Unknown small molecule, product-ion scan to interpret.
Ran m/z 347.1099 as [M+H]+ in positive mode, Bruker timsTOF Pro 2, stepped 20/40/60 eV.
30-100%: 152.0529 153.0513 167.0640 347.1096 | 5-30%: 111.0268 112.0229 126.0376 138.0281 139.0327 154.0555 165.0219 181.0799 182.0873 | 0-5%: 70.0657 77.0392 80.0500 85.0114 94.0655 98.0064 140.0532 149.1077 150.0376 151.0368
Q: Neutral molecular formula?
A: C14H22N2O4S2
Q: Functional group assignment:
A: ester, methoxy, sulfonamide, thiazole
Q: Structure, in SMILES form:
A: COC(=O)C(C)CS(=O)(=O)N(C)C1CCCc2nc(C)sc21
